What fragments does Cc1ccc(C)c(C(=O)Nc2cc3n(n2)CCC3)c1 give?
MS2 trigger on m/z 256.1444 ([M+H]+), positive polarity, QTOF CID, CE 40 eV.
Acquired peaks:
strong (>30%): 238.134 133.065 105.070
medium (5-30%): 223.111 150.066 130.065 122.035 103.054 79.055 77.039
weak (<5%): 167.074
CCS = 165.2
